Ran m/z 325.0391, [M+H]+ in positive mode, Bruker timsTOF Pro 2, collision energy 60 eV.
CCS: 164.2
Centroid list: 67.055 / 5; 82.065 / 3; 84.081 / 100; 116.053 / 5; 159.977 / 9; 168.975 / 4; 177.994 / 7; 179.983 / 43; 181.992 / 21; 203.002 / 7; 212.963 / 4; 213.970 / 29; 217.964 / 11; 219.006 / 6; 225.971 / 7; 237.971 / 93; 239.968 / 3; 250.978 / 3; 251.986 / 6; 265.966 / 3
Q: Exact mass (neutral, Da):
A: 324.0311
Q: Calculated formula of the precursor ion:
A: C12H13ClF3N2OS+
Q: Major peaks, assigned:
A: 237.971 C8H4ClF3NS+; 225.971 C7H4ClF3NS+; 217.964 C8H3ClF2NS+; 213.970 C6H4ClF3NS+; 179.983 C6H2ClF3N+; 177.994 C6H3F3NS+; 159.977 C6HClF2N+; 84.081 C5H10N+
Q: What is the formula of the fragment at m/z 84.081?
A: C5H10N+
Q: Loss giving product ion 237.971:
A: C4H9NO
Q: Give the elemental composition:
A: C12H12ClF3N2OS
Q: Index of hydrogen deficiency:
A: 6
Q: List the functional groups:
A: lactam; thioether; pyridine; trifluoromethyl; aryl chloride
Q: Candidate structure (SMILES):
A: O=C1NCCCCC1Sc1ncc(C(F)(F)F)cc1Cl
Q: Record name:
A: 3-{[3-chloro-5-(trifluoromethyl)pyridin-2-yl]sulfanyl}azepan-2-one
